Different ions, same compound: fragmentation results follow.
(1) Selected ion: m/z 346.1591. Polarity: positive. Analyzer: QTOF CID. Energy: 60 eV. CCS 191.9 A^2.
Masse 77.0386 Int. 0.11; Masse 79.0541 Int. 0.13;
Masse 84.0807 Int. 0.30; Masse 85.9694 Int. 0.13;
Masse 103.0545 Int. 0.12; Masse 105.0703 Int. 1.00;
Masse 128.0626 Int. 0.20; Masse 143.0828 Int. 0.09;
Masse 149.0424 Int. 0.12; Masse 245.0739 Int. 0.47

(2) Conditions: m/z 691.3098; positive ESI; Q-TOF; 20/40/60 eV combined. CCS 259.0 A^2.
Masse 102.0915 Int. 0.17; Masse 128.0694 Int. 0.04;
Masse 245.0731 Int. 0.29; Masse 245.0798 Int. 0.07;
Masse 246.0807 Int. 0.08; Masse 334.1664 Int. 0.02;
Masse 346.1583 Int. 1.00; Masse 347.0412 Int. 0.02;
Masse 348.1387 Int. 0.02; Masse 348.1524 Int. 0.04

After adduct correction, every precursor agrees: 345.1518 from 346.1591 as [M+H]+, 345.1513 from 691.3098 as [2M+H]+.
1. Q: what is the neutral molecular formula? C18H23N3O2S
2. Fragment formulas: from the [M+H]+ precursor, 245.0739 C13H13N2OS+; 105.0703 C8H9+; 103.0545 C8H7+; 84.0807 C5H10N+; 79.0541 C6H7+
3. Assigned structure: Cc1cccc(Cc2sc(NC(=O)N3CCC(O)CC3)nc2C)c1
